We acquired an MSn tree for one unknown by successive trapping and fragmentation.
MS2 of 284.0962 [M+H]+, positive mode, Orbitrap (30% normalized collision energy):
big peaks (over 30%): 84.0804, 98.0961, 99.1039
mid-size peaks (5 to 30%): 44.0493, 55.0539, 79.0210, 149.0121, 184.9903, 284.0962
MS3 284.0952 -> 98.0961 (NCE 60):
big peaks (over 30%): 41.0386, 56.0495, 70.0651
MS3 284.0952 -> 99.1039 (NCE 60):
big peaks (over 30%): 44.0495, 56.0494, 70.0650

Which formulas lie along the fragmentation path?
C13H18NO4S+ -(C7H6O4S)-> C6H12N+
C13H18NO4S+ -(C7H5O4S)-> C6H13N+
Formula: C13H17NO4S
Smiles: CC1CCCN(S(=O)(=O)c2ccc(C(=O)O)cc2)C1
